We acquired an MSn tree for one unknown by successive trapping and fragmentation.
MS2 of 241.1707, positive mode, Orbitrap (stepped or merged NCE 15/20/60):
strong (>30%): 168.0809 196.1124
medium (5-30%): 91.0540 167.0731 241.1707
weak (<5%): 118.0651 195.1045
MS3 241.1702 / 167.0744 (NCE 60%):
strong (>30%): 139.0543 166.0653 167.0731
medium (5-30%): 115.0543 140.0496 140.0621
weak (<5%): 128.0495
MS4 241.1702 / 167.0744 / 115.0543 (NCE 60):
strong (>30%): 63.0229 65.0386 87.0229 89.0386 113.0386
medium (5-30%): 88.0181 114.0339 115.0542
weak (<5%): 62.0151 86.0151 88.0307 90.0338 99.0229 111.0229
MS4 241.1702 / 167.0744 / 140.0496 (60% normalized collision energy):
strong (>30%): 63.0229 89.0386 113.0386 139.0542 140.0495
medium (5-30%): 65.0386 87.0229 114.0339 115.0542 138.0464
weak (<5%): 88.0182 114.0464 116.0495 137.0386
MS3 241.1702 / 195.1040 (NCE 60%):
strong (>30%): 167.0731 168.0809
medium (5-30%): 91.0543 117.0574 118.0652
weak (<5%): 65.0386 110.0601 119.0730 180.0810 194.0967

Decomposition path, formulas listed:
C16H21N2+, minus C2H8N gives C14H13N+
How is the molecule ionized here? [M+H]+. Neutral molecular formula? C16H20N2. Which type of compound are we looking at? Pyridines and derivatives / Pheniramines. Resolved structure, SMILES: CN(C)CCC(c1ccccc1)c1ccccn1.
